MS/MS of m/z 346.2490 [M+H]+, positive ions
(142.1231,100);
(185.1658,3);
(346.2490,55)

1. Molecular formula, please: C20H31N3O2
2. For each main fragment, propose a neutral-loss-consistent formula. 142.1231 C8H16NO+
3. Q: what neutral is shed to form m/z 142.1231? C12H16N2O
4. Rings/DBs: 7
5. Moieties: amide, alcohol, secondary amine, tertiary amine, benzene ring, piperidine
6. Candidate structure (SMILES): CC(NCC1CCN(CCO)CC1)C(=O)N1CCc2ccccc2C1
7. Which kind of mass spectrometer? Bruker timsTOF Pro 2
8. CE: 20 eV
9. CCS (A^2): 184.1
